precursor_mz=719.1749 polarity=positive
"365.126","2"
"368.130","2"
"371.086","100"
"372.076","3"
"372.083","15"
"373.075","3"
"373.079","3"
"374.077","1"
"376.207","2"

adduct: [2M+Na]+
formula: C17H17FN2O3S
instrument: Bruker timsTOF Pro 2
collision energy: stepped 20/40/60 eV
ccs: 259.7
